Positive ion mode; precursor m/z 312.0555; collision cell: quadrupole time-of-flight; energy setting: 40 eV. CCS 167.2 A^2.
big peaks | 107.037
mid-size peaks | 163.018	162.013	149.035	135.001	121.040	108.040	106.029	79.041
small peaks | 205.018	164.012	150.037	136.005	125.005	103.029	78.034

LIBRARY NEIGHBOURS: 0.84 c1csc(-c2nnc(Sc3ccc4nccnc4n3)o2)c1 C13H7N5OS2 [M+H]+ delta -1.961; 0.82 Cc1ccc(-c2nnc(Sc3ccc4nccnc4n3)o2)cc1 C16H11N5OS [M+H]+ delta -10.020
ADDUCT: [M+H]+
FORMULA: C14H9N5O2S
SMILES: Cc1occc1-c1nnc(Sc2ccc3nccnc3n2)o1
